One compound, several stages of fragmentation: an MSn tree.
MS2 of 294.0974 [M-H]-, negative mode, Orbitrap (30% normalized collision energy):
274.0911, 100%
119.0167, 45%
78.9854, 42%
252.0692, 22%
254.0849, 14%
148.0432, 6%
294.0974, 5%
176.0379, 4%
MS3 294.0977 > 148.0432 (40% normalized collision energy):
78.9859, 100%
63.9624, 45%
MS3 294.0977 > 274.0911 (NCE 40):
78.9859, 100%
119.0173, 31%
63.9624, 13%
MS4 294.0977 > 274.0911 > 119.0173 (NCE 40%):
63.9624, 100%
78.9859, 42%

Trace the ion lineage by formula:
C12H18F2NO3S- -(C7H8F2O)-> C5H10NO2S-
C12H18F2NO3S- -(FH)-> C12H17FNO3S- -(C8H10FNO)-> C4H7O2S-
1. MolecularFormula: C12H19F2NO3S
2. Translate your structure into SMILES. CS(=O)(=O)C1(CNC(=O)C2CCCC(F)(F)C2)CC1
